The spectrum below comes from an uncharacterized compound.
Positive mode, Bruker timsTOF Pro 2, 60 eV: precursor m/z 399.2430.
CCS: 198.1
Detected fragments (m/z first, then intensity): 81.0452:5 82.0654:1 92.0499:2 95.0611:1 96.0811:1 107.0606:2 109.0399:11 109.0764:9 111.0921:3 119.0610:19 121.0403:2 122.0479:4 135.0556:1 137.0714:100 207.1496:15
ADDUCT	[M+H]+
PRECURSOR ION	C19H35N4O3S+
FORMULA	C19H34N4O3S
RDBE	5
NAME	N-[(1-methanesulfonylpiperidin-4-yl)methyl]-1-(3-methylbutyl)-5-(propan-2-yl)-1H-pyrazole-4-carboxamide
SMILES	CC(C)CCn1ncc(C(=O)NCC2CCN(S(C)(=O)=O)CC2)c1C(C)C
